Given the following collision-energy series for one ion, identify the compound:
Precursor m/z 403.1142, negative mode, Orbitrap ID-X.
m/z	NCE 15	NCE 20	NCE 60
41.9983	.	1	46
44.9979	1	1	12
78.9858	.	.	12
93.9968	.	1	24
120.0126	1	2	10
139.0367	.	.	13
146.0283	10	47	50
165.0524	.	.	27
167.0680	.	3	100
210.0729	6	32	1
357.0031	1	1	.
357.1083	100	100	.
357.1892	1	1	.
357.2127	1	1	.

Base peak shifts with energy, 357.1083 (C16H19F2N2O3S-) first, then 167.0680 (C10H9F2-) at the top of the ramp.
1. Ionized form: [M+HCOO]-
2. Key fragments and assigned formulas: 357.1083 C16H19F2N2O3S-; 167.0680 C10H9F2-; 165.0524 C10H7F2-; 146.0283 C5H8NO2S-; 139.0367 C8H5F2-; 120.0126 C3H6NO2S-; 93.9968 CH4NO2S-; 78.9858 CH3O2S-
3. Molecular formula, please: C16H20F2N2O3S
4. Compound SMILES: CC1(c2ccc(F)c(F)c2)CC1C(=O)NC1CC(NS(C)(=O)=O)C1
